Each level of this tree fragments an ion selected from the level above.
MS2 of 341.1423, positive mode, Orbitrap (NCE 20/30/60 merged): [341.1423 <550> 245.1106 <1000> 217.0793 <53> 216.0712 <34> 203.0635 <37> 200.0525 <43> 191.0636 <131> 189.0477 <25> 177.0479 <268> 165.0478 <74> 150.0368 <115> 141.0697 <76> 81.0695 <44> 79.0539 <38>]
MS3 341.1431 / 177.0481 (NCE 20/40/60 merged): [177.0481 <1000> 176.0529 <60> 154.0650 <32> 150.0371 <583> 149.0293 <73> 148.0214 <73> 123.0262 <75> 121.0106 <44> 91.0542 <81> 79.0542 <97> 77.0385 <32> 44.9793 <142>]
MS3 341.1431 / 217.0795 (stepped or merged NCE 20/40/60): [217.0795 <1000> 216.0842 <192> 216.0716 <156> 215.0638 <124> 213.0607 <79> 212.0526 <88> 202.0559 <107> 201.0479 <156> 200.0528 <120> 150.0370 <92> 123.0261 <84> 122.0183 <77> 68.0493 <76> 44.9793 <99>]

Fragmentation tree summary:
C18H21N4OS+, minus C9H12N2O gives C9H9N2S+
C18H21N4OS+, minus C6H8N2O gives C12H13N2S+
Precursor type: [M+H]+. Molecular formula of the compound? C18H20N4OS. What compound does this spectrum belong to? 6-methyl-2-{4-[(pyrazin-2-yloxy)methyl]piperidin-1-yl}-1,3-benzothiazole. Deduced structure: Cc1ccc2nc(N3CCC(COc4cnccn4)CC3)sc2c1.
